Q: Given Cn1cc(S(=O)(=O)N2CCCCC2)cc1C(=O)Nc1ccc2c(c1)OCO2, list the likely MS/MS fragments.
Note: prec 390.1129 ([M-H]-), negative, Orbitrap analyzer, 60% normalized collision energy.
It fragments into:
>30%: 63.9621 [O2S-] 64.9699 [HO2S-] 134.0246 [C7H4NO2-] 141.9967 [C5H4NO2S-] 143.0045 [C5H5NO2S-] 144.0123 [C5H6NO2S-] 148.0437 [C5H10NO2S-] 227.0862 [C10H15N2O2S-]
